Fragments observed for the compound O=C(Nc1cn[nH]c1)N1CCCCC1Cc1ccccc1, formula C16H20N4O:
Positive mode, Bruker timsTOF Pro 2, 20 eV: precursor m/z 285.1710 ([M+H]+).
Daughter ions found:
mz,intensity,formula
285.172,100,C16H21N4O+
202.123,39,C13H16NO+
193.109,6,C9H13N4O+
176.144,57,C12H18N+
159.117,2,C12H15+
117.070,3,C9H9+
110.035,5,C4H4N3O+
91.054,5,C7H7+
84.081,4,C5H10N+
